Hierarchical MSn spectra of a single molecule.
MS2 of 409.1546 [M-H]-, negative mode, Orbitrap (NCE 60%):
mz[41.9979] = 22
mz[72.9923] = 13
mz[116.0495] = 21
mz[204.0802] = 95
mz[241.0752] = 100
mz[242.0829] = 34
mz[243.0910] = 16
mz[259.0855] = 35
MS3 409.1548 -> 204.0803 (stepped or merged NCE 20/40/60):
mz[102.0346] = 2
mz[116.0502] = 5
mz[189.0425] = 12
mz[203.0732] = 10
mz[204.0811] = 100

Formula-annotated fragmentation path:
C26H21N2O3- -(C11H11NO3)-> C15H10N-
Question: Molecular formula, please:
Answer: C26H22N2O3
Question: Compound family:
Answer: Organic acids and derivatives > Carboxylic acids and derivatives > Amino acids, peptides, and analogues
Question: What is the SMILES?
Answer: COC(=O)C(Cc1ccccc1)NC(=O)c1cc(-c2ccccc2)nc2ccccc12
